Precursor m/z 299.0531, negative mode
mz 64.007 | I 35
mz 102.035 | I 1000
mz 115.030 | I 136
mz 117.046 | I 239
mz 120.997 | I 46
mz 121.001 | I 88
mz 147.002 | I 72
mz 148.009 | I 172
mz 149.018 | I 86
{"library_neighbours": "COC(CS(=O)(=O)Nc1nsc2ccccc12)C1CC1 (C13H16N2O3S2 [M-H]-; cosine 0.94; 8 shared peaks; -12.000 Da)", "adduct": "[M-H]-", "formula": "C12H16N2O3S2", "smiles": "O=S(=O)(CC(CC)OC)Nc1nsc2ccccc12", "instrument": "Bruker timsTOF Pro 2", "collision_energy": "60 eV", "ccs": "166.7"}
